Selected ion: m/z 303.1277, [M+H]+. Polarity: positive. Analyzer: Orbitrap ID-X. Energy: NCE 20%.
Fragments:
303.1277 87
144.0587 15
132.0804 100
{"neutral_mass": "302.1201", "formula": "C15H18N4OS", "groups": "lactam, benzene ring", "smiles": "CCCc1nsc(NC2CCc3ccccc3NC2=O)n1"}
